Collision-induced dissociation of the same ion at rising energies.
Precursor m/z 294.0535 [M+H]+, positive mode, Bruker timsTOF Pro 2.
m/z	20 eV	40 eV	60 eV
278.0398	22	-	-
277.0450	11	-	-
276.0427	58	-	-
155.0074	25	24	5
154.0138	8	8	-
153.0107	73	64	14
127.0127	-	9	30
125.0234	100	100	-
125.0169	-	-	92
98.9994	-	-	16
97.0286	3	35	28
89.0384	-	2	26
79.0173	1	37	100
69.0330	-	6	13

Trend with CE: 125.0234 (C6H5O3+) dominant early, 79.0173 (C5H3O+) dominant late.
Fragment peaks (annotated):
276.0427 C14H11ClNO3+, 153.0107 C8H6ClO+, 125.0234 C6H5O3+, 125.0169 C7H6Cl+, 97.0286 C5H5O2+, 89.0384 C7H5+, 79.0173 C5H3O+, 69.0330 C4H5O+
Which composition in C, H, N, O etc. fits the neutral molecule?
C14H12ClNO4
Q: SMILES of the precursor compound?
Cc1cc(Cl)ccc1C(=O)NCc1ccc(C(=O)O)o1
Annotated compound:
5-{[(4-chloro-2-methylphenyl)formamido]methyl}furan-2-carboxylic acid
